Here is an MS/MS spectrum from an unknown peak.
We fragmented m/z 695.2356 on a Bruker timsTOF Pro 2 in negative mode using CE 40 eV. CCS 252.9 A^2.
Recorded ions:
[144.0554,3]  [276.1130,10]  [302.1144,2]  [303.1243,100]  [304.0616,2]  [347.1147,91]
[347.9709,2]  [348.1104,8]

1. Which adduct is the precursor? [2M-H]-
2. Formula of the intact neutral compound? C19H16N4O3
3. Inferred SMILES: O=C(O)C1Cc2ccccc2CN1C(=O)c1cccc(-n2cncn2)c1
